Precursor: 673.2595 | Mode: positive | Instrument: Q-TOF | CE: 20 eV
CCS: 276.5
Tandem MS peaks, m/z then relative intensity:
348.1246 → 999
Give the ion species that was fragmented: [2M+Na]+. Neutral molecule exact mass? 325.1348. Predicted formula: C16H23NO4S. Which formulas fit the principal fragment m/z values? 348.1246 C16H23NNaO4S+. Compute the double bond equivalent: 6.
